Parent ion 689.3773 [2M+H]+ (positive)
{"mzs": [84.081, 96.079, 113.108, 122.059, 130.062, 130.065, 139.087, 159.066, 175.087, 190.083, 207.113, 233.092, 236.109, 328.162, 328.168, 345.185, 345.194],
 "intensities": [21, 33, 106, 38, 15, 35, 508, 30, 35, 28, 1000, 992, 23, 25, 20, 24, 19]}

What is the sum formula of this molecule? C18H24N4O3
Which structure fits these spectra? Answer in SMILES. COC(=O)c1ccc(CNC(=O)NCC23CC(CN2)C3)nc1C1CC1
Instrument: Bruker timsTOF Pro 2
Collision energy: 60 eV
Collision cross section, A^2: 257.8
